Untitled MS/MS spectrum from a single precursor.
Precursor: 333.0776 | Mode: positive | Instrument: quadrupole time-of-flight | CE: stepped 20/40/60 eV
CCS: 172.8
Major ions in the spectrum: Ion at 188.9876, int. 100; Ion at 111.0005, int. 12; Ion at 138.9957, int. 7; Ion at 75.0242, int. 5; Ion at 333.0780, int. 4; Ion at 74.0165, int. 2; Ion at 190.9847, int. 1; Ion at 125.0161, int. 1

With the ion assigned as [M+H]+, the free molecule has mass 333.0776 - 1.0073 = 332.0703.
formula_candidates=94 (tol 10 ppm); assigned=C14H18Cl2N2O3; error=+2.6 ppm; rdbe=6
Assigned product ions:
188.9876 C8H7Cl2O+, loss of C6H12N2O2
138.9957 C7H4ClO+, loss of C7H15ClN2O2
111.0005 C6H4Cl+, loss of C8H15ClN2O3
75.0242 C6H3+, loss of C8H16Cl2N2O3
Everything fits COc1cc(Cl)c(CN2CCOC(C)C2C(N)=O)cc1Cl, a C14H18Cl2N2O3 molecule.
